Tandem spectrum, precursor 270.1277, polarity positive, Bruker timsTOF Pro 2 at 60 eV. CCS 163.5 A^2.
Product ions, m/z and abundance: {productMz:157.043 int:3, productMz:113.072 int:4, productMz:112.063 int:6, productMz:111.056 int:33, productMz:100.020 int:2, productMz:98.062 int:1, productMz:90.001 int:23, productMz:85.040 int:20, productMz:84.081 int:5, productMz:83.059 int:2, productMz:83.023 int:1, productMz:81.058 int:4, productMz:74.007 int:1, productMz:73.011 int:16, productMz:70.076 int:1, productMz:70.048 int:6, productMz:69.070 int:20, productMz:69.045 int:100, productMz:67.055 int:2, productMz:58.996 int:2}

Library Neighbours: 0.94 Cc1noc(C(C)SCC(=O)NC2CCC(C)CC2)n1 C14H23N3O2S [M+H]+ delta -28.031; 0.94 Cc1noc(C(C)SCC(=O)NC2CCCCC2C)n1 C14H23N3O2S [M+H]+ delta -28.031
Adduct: [M+H]+
Neutral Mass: 269.1198
Candidate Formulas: C9H20FN3O3S (-1.9 ppm), C12H19N3O2S (+2.3 ppm), C9H17F2N3O4 (+6.4 ppm); 18 CHNOPSFCl formulas within 10 ppm
Formula: C12H19N3O2S
Fragments: 111.056 C5H7N2O+; 90.001 C2H4NOS+; 85.040 C3H5N2O+; 69.070 C5H9+; 69.045 C3H5N2+
Groups: amide, thioether
Smiles: O=C(CSC(C)c1nc(C)no1)NC1CCCC1
